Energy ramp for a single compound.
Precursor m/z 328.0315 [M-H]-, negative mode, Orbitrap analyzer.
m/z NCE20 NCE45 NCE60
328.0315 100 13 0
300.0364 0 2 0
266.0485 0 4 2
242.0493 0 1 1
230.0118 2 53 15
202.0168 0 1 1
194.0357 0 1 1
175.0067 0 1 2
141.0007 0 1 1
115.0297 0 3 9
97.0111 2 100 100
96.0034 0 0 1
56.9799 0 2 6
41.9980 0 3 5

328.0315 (C16H11ClN3OS-) dominates at low energy and 97.0111 (C5H5S-) at high energy.
formula	C16H12ClN3OS
smiles	Cc1ccc(C(=O)Nc2cnc(-c3cccc(Cl)c3)nc2)s1
name	N-[2-(3-chlorophenyl)pyrimidin-5-yl]-5-methylthiophene-2-carboxamide
